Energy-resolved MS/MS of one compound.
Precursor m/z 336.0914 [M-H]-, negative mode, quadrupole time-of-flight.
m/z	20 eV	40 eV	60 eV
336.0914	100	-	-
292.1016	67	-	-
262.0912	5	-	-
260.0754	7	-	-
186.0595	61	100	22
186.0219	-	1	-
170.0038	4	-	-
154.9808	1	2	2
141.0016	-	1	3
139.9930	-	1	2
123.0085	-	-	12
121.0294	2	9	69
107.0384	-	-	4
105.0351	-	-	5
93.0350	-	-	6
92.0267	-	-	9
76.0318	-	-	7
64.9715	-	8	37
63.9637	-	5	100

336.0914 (C16H18NO5S-) rules the low-energy spectrum, and 63.9637 (O2S-) rules the high-energy one.
1. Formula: C16H19NO5S
2. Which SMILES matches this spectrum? c1cc(OC)c(S(=O)(=O)N2CC3CC=CCC3C2)cc1C(=O)O
